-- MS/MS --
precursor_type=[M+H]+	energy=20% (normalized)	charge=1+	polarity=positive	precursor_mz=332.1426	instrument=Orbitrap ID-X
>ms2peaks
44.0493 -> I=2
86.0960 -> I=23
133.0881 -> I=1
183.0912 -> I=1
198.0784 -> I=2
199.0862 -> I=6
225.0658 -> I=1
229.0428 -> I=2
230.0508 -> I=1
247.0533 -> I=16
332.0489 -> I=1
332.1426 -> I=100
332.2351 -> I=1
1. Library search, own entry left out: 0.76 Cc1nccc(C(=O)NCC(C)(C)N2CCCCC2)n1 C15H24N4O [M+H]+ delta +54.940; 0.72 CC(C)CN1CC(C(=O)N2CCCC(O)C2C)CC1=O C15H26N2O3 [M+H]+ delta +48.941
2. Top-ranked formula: C17H21N3O2S
3. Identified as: 2-BUTYL-4-(4-METHYLPHENYL)-3,4-DIHYDRO-2H-PYRIDO[2,3-E][1,2,4]THIADIAZINE 1,1-DIOXIDE
4. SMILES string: O=S1(=O)c2cccnc2N(c2ccc(C)cc2)CN1CCCC
